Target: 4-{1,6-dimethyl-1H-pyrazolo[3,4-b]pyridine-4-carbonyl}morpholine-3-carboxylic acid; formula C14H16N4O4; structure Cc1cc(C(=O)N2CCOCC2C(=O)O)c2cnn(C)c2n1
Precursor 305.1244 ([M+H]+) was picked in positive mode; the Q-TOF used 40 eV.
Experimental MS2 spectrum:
+++ (> 30 %):
105.045	146.072 [C8H8N3+]	147.079	148.087 [C8H10N3+]	174.067 [C9H8N3O+]	176.083 [C9H10N3O+]	192.077	261.134 [C13H17N4O2+]
++ (5–30 %):
161.095	162.103	189.114 [C10H13N4+]	305.125 [C14H17N4O4+]
